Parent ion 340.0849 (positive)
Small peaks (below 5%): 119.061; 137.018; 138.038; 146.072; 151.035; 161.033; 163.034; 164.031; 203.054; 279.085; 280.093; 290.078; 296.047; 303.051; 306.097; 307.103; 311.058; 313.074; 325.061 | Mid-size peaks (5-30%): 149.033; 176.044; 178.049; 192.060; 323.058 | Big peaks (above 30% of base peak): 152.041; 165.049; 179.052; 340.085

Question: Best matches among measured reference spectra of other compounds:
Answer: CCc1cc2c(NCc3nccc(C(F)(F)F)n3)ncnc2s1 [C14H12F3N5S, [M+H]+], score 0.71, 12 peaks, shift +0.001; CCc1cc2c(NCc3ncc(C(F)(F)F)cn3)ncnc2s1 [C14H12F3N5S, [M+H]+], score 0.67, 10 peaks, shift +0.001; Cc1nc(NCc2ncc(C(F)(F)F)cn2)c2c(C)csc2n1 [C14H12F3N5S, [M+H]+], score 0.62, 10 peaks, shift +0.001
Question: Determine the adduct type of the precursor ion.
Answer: [M+H]+
Question: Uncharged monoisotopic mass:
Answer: 339.0766
Question: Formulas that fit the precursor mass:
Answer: C12H15F2NO8 (+3.1 ppm), C14H12F3N5S (+3.2 ppm), C16H13ClF3N3 (+7.7 ppm), C9H15F2N7OS2 (+8.5 ppm); 87 CHNOPSFCl formulas within 10 ppm
Question: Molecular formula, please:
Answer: C14H12F3N5S
Question: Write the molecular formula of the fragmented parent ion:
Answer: C14H13F3N5S+
Question: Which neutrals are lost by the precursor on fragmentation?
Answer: H3N (ammonia) to 323.058
Question: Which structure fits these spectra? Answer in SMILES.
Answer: Cc1sc2ncnc(NCc3nccc(C(F)(F)F)n3)c2c1C
Question: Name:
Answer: 5,6-dimethyl-N-{[4-(trifluoromethyl)pyrimidin-2-yl]methyl}thieno[2,3-d]pyrimidin-4-amine
Question: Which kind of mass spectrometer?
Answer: Bruker timsTOF Pro 2
Question: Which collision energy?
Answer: 40 eV
Question: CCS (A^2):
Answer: 170.9
